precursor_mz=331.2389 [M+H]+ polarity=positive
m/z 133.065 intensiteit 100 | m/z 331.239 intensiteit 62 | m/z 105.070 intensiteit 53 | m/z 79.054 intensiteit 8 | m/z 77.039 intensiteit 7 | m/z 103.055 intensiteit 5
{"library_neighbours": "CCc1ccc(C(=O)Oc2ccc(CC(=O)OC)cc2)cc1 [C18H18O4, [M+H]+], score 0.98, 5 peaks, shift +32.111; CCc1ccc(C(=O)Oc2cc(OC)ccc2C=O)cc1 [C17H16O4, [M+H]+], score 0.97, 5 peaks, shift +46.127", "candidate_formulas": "C20H30N2O2 (+2.7 ppm), C15H30F4N2O (+6.7 ppm), C25H30 (-9.5 ppm); 13 CHNOPSFCl formulas within 10 ppm", "formula": "C20H30N2O2", "fragments": "133.065 C9H9O+; 105.070 C8H9+; 103.055 C8H7+; 79.054 C6H7+; 77.039 C6H5+", "groups": "amide, tertiary amine, benzene ring, piperidine, morpholine", "smiles": "Cc1cccc(C(=O)N2CCC(CCN3CCOCC3)CC2)c1C", "instrument": "Bruker timsTOF Pro 2", "collision_energy": "stepped 20/40/60 eV", "ccs": "179.8"}
